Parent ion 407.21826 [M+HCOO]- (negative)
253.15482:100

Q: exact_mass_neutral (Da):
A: 362.2206
Q: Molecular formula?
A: C20H30N2O4
Q: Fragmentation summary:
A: 253.15482 C13H21N2O3-
Q: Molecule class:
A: Organic acids and derivatives > Carboxylic acids and derivatives > Amino acids, peptides, and analogues
Q: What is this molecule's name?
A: Z-Ile-Leu-aldehyde
Q: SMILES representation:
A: CCC(C)C(NC(=O)OCc1ccccc1)C(=O)NC(C=O)CC(C)C
Q: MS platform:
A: Orbitrap ID-X
Q: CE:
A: NCE 15%
